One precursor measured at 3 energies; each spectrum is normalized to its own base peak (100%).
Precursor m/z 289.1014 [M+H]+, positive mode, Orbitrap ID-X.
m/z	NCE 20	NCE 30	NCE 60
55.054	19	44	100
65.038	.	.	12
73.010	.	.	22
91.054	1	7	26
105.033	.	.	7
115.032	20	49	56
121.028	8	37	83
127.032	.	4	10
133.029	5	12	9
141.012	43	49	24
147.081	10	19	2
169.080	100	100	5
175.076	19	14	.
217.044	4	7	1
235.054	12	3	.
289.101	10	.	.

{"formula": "C15H16N2O2S", "smiles": "Cc1cnc(NC(=O)c2ccccc2OCC2CC2)s1"}
